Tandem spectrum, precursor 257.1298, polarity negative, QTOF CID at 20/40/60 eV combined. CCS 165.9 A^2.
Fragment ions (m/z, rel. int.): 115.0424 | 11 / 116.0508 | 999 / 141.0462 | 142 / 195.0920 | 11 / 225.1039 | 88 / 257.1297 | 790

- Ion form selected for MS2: [M-H]-
- So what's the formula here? C15H18N2O2
- Structural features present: amide; methoxy; benzene ring; indole
- Best-matching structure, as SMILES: COCC(NC(=O)c1c[nH]c2ccccc12)C1CC1
